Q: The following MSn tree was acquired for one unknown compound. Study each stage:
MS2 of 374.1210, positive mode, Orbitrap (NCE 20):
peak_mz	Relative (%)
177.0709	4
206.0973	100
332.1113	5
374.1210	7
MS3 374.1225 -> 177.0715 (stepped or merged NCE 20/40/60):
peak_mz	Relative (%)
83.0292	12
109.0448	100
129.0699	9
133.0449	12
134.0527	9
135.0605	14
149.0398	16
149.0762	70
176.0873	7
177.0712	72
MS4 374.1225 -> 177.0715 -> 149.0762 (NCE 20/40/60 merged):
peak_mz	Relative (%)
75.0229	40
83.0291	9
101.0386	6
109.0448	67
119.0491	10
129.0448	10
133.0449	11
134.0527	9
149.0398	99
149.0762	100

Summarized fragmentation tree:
C20H21FNO3S+ -(C9H11NO2S)-> C11H10FO+ -(CO)-> C10H10F+
Q: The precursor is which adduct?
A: [M+H]+
Q: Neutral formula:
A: C20H20FNO3S
Q: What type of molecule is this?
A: Thienopyridines
Q: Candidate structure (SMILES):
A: CC(=O)Oc1cc2c(s1)CCN(C(C(=O)C1CC1)c1ccccc1F)C2
Q: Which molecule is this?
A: Prasugrel
